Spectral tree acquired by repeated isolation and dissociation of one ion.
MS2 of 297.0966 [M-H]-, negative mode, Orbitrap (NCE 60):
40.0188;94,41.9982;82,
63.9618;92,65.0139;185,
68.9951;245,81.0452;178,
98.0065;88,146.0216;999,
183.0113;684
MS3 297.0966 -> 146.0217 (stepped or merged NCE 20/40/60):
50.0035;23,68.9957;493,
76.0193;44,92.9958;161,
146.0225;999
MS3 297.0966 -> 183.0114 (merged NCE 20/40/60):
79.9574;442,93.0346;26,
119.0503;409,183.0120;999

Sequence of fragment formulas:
C13H12F3N4O- -(C7H9N3O)-> C6H3F3N-
Determine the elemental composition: C13H13F3N4O
Enter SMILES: Cc1cc(C(=O)NC(C)c2ccc(C(F)(F)F)nc2)n[nH]1
